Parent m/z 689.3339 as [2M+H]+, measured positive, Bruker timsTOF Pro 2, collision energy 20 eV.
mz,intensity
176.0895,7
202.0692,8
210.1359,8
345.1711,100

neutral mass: 344.1649
formula: C18H21FN4O2
